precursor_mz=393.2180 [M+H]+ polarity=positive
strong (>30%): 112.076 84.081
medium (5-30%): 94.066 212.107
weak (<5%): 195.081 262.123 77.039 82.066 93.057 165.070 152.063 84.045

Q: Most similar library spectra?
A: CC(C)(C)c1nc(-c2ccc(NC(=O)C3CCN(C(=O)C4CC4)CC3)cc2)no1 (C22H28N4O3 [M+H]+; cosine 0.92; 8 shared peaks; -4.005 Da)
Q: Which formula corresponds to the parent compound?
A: C24H28N2O3
Q: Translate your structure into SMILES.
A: CC(C)C(=O)N1CCC(C(=O)Nc2cccc(-c3ccc4c(c3)CCO4)c2)CC1
Q: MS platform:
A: Bruker timsTOF Pro 2
Q: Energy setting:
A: 60 eV
Q: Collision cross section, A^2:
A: 208.1
